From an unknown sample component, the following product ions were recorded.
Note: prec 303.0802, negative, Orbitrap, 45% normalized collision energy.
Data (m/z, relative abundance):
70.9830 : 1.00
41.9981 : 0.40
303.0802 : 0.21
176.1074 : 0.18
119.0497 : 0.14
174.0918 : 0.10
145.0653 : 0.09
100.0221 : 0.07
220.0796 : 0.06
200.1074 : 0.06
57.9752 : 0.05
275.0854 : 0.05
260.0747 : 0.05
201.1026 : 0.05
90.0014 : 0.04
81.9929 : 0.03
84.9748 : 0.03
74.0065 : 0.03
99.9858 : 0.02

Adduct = [M-H]-
Neutral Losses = CO (carbon monoxide) to 275.0854
Formula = C15H16N2O3S
Smiles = O=C(c1csc(=O)[nH]1)N1CCC(c2ccc(O)cc2)CC1
